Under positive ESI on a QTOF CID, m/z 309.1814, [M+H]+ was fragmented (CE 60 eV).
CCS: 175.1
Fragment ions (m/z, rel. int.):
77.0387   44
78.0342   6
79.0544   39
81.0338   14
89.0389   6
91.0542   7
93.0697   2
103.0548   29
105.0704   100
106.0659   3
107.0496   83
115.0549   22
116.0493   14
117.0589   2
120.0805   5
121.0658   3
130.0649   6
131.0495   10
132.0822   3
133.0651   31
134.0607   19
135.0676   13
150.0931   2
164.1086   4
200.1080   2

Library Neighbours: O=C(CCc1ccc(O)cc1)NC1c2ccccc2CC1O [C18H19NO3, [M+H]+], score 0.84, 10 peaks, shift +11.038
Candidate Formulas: C16H24N2O4 (+1.7 ppm), C15H29ClO4 (-4.3 ppm), C14H23F3N2O2 (+9.6 ppm); 22 CHNOPSFCl formulas within 10 ppm
Formula: C16H24N2O4
Fragments: 133.0651 C9H9O+; 116.0493 C8H6N+; 115.0549 C9H7+; 107.0496 C7H7O+; 105.0704 C8H9+; 103.0548 C8H7+; 79.0544 C6H7+; 77.0387 C6H5+
Name: 1-[(1R,2S)-2-(4-ethoxyphenyl)cyclopropyl]-3-[(2S)-1-hydroxy-3-methoxypropan-2-yl]urea
Smiles: CCOc1ccc(C2CC2NC(=O)NC(CO)COC)cc1
